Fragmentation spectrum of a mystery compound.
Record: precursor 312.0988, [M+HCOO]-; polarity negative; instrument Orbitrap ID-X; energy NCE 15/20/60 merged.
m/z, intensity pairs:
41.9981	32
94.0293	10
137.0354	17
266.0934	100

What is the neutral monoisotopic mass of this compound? 267.1008. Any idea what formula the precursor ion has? C16H14N3O4-. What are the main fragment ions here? 266.0934 C15H12N3O2-, 137.0354 C6H5N2O2-, 94.0293 C5H4NO-, 41.9981 CNO-. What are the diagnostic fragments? 41.9981 = cyanate. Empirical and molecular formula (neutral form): C15H13N3O2. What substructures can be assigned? amide; benzene ring; pyridine; indole. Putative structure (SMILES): [nH]1c(CNC(=O)c2cc[nH]c(=O)c2)cc2ccccc12.
